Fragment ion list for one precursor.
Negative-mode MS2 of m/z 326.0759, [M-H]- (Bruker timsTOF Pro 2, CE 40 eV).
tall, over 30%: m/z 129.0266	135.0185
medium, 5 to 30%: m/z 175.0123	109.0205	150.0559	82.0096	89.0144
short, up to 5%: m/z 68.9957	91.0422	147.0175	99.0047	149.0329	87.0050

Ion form [M-H]-; neutral M computed as 326.0759 + 1.0073 = 327.0832.
Formula: C14H12F3N3O3, +0.3 ppm, RDBE 9 (one of 72 candidates at 10 ppm).
Formulas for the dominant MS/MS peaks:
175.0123 C6H2F3N2O-, loss of C8H9NO2
150.0559 C8H8NO2-, loss of C6H3F3N2O
135.0185 C4H2F3N2-, loss of C10H9NO3
129.0266 C5H3F2N2-, loss of C9H8FNO3
109.0205 C5H2FN2-, loss of C9H9F2NO3
89.0144 C5HN2-, loss of C9H10F3NO3
68.9957 CF3-, loss of C13H11N3O3
Structural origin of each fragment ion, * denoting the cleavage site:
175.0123 *C(=O)Cn1ccc(C(F)(F)F)n1
150.0559 *Nc1cccc(C(=O)OC)c1
135.0185 *n1ccc(C(F)(F)F)n1
68.9957 *C(F)(F)F
Identified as COC(=O)c1cccc(NC(=O)Cn2ccc(C(F)(F)F)n2)c1 (molecular formula C14H12F3N3O3).
